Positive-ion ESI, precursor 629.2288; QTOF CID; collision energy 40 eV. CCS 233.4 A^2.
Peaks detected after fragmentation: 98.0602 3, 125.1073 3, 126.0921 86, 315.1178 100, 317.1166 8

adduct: [2M+H]+
formula: C14H19FN2O3S
smiles: Cc1ccc(S(=O)(=O)NC(C)CN2CCCC2=O)c(F)c1
